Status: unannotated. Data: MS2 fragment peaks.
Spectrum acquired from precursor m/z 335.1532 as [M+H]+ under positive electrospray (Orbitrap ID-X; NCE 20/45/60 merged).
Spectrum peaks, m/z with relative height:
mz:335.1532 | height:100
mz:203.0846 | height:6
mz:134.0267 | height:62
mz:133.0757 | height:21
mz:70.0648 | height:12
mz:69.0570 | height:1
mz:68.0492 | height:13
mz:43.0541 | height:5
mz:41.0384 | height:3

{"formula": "C16H22N4O2S", "groups": "sulfonamide; benzene ring; pyrrolidine; imidazole", "smiles": "Cc1nc2ccccc2n1C1CCN(S(=O)(=O)N2CCCC2)C1"}
